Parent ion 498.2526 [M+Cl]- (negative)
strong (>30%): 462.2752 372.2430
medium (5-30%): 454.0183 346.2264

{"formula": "C28H37N3O3", "fragments": "462.2752 C28H36N3O3-", "neutral_losses": "ClH (hydrogen chloride) to 462.2752", "name": "Bilastine", "smiles": "CCOCCn1c(C2CCN(CCc3ccc(C(C)(C)C(=O)O)cc3)CC2)nc2ccccc21", "instrument": "Orbitrap ID-X", "collision_energy": "20% (normalized)"}
